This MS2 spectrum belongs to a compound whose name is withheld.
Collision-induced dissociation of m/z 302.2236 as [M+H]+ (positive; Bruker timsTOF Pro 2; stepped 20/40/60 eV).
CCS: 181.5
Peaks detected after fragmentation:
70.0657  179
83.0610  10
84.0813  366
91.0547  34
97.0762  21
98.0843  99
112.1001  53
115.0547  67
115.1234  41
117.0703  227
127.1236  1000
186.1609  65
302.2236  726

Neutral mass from [M+H]+: 302.2236 - 1.0073 = 301.2163 Da.
How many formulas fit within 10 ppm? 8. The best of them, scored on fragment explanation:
C15H28FN3O2 -0.8 ppm, 85%
C18H27N3O +3.0 ppm, 100%
C11H24FN9 +8.1 ppm, 83%
C15H31N3OS -8.2 ppm, 85%
The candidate C18H27N3O wins on explained fragment intensity; error +3.0 ppm, RDBE 7.
Can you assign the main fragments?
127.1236 C7H15N2+, loss of C11H13NO
117.0703 C9H9+, loss of C9H19N3O
98.0843 C5H10N2+, loss of C13H18NO
84.0813 C5H10N+, loss of C13H18N2O
70.0657 C4H8N+, loss of C14H20N2O
What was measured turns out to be CCN1CCN(CCC(=O)NC2CCc3ccccc32)CC1, i.e. C18H27N3O.
